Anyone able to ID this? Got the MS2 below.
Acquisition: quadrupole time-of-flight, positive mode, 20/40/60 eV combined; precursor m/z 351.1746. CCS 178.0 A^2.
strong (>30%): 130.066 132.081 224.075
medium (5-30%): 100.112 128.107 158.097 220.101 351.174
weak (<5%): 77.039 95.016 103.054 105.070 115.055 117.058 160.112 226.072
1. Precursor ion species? [M+H]+
2. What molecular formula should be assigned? C18H26N2O3S
3. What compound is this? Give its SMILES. CCS(=O)(=O)N1Cc2ccccc2CC1C(=O)N1CCCC(C)C1
